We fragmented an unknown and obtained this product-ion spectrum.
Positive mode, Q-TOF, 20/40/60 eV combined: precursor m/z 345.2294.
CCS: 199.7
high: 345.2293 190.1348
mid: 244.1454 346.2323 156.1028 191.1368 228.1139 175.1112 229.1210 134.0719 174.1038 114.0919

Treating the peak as [M+H]+ leaves a neutral of 345.2294 - 1.0073 = 344.2221 Da.
How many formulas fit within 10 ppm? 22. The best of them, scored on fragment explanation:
C16H29FN4O3 -0.7 ppm, 79%
C17H33N2O3P -2.2 ppm, 79%
C19H28N4O2 +2.6 ppm, 83%
C12H25FN10O +7.1 ppm, 83%
C17H27F3N4 +9.7 ppm, 80%
Candidate C19H28N4O2 preferred (+2.6 ppm, RDBE 8); candidates such as C12H25FN10O achieve the same coverage only with more heteroatom kinds.
Product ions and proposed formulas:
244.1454 C14H18N3O+, loss of C5H11NO
228.1139 C13H14N3O+, loss of C6H15NO
190.1348 C11H16N3+, loss of C8H13NO2
174.1038 C10H12N3+, loss of C9H17NO2
156.1028 C8H14NO2+, loss of C11H15N3
134.0719 C7H8N3+, loss of C12H21NO2
114.0919 C6H12NO+, loss of C13H17N3O
Q: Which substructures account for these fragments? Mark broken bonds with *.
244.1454 *CCC(=O)Nc1ccc2[nH]c(C(C)(C)C)nc2c1
228.1139 *CC(=O)Nc1ccc2[nH]c(C(C)(C)C)nc2c1
190.1348 *Nc1ccc2[nH]c(C(C)(C)C)nc2c1
156.1028 *C(=O)CCNC(=O)C(C)(C)C
The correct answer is N-{2-[(2-tert-butyl-1H-1,3-benzodiazol-5-yl)carbamoyl]ethyl}-2,2-dimethylpropanamide, C19H28N4O2, SMILES CC(C)(C)C(=O)NCCC(=O)Nc1ccc2[nH]c(C(C)(C)C)nc2c1.
